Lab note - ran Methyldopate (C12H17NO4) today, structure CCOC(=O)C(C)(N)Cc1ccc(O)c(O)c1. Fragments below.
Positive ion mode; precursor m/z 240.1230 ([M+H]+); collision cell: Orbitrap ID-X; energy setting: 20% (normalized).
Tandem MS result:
m/z:
240.1225; 223.0961; 177.0542; 167.0698; 166.0858; 151.0748; 149.0592; 123.0436
int:
9; 10; 4; 68; 100; 7; 3; 2
